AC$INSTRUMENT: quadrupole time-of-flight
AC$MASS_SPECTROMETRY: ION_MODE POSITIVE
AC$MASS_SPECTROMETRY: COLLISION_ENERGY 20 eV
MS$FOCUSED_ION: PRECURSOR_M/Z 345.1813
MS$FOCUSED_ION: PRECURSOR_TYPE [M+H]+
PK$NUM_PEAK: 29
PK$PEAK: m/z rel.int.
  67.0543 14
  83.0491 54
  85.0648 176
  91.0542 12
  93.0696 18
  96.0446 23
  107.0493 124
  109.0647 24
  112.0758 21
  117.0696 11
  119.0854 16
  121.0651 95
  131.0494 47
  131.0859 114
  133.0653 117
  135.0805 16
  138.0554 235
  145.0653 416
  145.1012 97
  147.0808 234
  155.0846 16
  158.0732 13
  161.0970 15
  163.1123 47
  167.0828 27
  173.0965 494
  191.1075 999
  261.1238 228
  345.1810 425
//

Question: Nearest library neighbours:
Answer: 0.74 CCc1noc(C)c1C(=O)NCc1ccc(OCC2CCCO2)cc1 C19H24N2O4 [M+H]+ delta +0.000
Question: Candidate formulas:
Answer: C19H24N2O4 (+1.2 ppm), C14H25ClN6O2 (+3.7 ppm), C12H21FN8O3 (+5.7 ppm), C14H30F2N2OS2 (-8.0 ppm), C11H25FN4O7 (+9.6 ppm); 51 CHNOPSFCl formulas within 10 ppm
Question: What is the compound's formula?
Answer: C19H24N2O4
Question: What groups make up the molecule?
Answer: amide, benzene ring
Question: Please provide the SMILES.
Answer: CCc1noc(C)c1C(=O)NCc1cccc(OCC2CCCO2)c1
